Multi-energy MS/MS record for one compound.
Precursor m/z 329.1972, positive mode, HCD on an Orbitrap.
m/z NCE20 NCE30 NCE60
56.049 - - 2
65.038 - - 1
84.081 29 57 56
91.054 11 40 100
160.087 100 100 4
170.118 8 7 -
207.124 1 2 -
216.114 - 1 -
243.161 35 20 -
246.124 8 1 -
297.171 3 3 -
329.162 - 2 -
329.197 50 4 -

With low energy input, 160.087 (C9H10N3+) is the prominent product ion; with high energy input, 91.054 (C7H7+) is.
Question: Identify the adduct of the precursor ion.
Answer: [M+H]+
Question: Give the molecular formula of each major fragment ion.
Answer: 243.161 C14H19N4+, 160.087 C9H10N3+, 91.054 C7H7+, 84.081 C5H10N+
Question: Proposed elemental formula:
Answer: C18H24N4O2
Question: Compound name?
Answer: 1-[2-(4-BENZYL-4H-1,2,4-TRIAZOL-3-YL)PIPERIDIN-1-YL]-3-METHOXYPROPAN-1-ONE
Question: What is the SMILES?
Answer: COCCC(=O)N1CCCCC1c1nncn1Cc1ccccc1
